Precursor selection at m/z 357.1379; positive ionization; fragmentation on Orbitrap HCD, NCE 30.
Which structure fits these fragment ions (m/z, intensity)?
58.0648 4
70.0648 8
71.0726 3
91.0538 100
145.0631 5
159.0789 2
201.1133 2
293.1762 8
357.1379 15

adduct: [M+H]+
formula: C18H20N4O2S
smiles: CN(C1CCN(c2ccc(C#N)nc2)C1)S(=O)(=O)Cc1ccccc1
